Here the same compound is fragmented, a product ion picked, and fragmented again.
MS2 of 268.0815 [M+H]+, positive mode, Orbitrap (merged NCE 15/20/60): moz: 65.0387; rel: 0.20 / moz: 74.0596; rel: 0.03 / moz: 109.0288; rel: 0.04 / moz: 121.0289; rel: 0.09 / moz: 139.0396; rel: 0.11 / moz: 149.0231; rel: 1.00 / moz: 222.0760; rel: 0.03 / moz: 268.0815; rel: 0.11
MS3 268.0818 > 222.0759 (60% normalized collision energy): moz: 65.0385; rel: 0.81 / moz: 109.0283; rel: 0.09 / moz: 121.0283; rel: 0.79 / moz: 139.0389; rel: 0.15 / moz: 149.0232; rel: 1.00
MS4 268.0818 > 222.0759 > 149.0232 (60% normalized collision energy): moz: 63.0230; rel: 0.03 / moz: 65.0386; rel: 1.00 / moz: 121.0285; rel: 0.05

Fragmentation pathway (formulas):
C12H14NO6+ -(CH2O2)-> C11H12NO4+ -(C3H7NO)-> C8H5O3+
Which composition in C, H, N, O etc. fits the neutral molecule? C12H13NO6. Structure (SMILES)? CC(O)(CNC(=O)c1ccc2c(c1)OCO2)C(=O)O.
